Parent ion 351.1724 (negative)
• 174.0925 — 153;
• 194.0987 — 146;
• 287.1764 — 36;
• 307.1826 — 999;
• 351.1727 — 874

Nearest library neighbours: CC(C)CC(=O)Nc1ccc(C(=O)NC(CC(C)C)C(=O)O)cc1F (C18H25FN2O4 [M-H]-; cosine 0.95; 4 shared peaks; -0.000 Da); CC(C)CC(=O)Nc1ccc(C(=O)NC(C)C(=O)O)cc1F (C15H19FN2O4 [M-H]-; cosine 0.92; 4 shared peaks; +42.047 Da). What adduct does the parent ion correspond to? [M-H]-. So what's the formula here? C18H25FN2O4. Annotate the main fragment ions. 307.1826 C17H24FN2O2-; 287.1764 C17H23N2O2-; 194.0987 C11H13FNO-; 174.0925 C11H12NO-. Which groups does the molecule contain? carboxylic acid; amide; benzene ring; aryl fluoride. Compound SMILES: CCC(C)C(NC(=O)c1ccc(NC(=O)CC(C)C)c(F)c1)C(=O)O. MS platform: Bruker timsTOF Pro 2. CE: 20 eV. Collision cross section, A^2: 198.9.
